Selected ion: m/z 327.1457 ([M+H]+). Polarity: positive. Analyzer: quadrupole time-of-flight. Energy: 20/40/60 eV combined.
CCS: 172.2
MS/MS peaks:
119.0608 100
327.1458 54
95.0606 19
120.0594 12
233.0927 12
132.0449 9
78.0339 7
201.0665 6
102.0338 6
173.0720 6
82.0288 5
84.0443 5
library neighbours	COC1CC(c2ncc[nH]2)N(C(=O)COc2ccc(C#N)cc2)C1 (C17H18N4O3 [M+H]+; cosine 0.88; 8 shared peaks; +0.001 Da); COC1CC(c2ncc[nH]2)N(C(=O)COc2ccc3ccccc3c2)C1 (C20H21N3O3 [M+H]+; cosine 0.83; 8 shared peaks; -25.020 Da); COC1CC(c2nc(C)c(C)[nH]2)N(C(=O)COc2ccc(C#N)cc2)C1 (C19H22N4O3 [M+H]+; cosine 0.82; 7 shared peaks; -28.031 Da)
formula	C17H18N4O3
fragments	233.0927 C12H13N2O3+; 119.0608 C7H7N2+; 95.0606 C5H7N2+
smiles	c1cnc(C2CC(OC)CN2C(=O)COc2ccccc2C#N)[nH]1
name	2-{2-[(4R)-2-(1H-imidazol-2-yl)-4-methoxypyrrolidin-1-yl]-2-oxoethoxy}benzonitrile
